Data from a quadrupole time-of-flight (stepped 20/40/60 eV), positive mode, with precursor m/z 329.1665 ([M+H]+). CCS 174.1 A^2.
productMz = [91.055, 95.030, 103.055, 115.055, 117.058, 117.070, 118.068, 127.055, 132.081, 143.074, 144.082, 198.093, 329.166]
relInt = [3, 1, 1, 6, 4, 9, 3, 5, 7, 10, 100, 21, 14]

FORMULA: C19H21FN2O2
SMILES: OC(CNCCc1c[nH]c2ccccc12)COc1ccc(F)cc1
